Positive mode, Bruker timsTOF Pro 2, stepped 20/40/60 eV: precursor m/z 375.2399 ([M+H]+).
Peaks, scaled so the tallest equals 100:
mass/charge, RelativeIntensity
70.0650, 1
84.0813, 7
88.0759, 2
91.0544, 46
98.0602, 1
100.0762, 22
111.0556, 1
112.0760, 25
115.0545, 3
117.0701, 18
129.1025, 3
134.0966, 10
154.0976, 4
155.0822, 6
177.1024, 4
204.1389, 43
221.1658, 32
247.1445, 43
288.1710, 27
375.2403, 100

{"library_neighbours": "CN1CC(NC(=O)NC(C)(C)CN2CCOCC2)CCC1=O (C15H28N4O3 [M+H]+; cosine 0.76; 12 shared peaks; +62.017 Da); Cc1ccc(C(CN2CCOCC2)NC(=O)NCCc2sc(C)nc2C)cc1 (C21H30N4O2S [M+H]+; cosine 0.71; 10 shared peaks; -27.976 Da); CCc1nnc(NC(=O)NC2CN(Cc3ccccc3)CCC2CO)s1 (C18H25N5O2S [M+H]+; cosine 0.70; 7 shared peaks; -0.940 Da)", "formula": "C20H30N4O3", "diagnostic_ions": "100.0762 = methylene-morpholinium; 91.0544 = benzyl/tropylium; 84.0813 = tetrahydropyridinium (piperidine type)", "smiles": "CN1CC(NC(=O)NC(Cc2ccccc2)CN2CCOCC2)CCC1=O", "name": "3-(1-methyl-6-oxopiperidin-3-yl)-1-[1-(morpholin-4-yl)-3-phenylpropan-2-yl]urea"}
